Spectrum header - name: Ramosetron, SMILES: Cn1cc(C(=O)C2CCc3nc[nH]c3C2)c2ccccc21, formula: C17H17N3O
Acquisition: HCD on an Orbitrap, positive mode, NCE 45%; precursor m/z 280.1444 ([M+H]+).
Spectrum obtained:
55.0179   22
80.0495   2
94.0651   11
95.0604   10
104.0495   8
107.0604   5
121.0761   100
132.0809   3
144.0809   23
149.0711   2
158.0602   12
186.0915   40
280.1448   5
